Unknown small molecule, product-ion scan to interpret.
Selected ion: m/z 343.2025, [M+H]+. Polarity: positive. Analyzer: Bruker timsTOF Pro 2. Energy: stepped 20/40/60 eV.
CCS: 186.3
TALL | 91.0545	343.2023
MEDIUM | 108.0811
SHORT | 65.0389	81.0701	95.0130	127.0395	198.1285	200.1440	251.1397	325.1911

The [M+H]+ assignment implies a neutral mass of 343.2025 - 1.0073 = 342.1952 Da.
Q: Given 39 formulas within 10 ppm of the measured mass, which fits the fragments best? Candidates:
C17H27FN2O4 -0.8 ppm, 93%
C20H26N2O3 +2.6 ppm, 100%
C14H27N6O2P +5.6 ppm, 97%
C13H23FN8O2 +7.1 ppm, 100%
Result: C20H26N2O3 (+2.6 ppm, RDBE 9). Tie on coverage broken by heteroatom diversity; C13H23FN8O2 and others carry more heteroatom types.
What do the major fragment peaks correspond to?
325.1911 C20H25N2O2+, loss of water (H2O)
200.1440 C14H18N+, loss of C6H9NO3
198.1285 C14H16N+, loss of C6H11NO3
127.0395 C6H7O3+, loss of C14H20N2
108.0811 C7H10N+, loss of C13H17NO3
91.0545 C7H7+, loss of C13H20N2O3; benzyl/tropylium
Structure: COC(=O)C1(C(=O)NC2CCC3CN(Cc4ccccc4)CC32)CC1 (C20H26N2O3).
